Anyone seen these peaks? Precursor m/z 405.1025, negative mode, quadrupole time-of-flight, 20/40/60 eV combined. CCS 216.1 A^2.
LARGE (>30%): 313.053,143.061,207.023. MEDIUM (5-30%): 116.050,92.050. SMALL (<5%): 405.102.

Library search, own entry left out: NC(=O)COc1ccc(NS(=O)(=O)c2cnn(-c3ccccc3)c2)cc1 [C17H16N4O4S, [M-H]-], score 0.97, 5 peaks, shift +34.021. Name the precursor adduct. [M-H]-. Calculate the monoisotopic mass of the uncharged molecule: 406.1100. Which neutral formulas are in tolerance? C21H18N4O3S (-0.5 ppm), C17H27Cl2F3OS (-3.4 ppm), C16H13F3N8O2 (-3.9 ppm), C19H15FN8S (-6.6 ppm), C16H22ClF2N4O2P (-9.7 ppm); 208 CHNOPSFCl formulas within 10 ppm. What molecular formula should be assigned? C21H18N4O3S. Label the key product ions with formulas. 207.023 C9H7N2O2S-; 143.061 C9H7N2-; 92.050 C6H6N-. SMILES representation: O=S(=O)(Nc1ccc(OCc2ccncc2)cc1)c1cnn(-c2ccccc2)c1.
